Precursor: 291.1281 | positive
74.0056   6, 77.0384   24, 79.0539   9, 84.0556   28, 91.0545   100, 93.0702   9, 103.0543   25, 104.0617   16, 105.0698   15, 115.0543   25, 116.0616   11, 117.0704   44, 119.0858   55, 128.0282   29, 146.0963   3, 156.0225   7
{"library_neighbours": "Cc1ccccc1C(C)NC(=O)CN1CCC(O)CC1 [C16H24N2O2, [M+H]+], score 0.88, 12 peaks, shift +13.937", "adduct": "[M+H]+", "candidate_formulas": "C10H21ClF2N2O3 (-0.2 ppm), C14H18N4OS (+2.4 ppm), C11H16F6N2 (-3.3 ppm); 28 CHNOPSFCl formulas within 10 ppm", "formula": "C14H18N4OS", "precursor_ion": "C14H19N4OS+", "fragments": "119.0858 C9H11+; 117.0704 C9H9+; 91.0545 C7H7+", "smiles": "Cc1ccccc1CCNC(=O)CSc1nncn1C", "instrument": "Bruker timsTOF Pro 2", "collision_energy": "60 eV", "ccs": "165.6"}
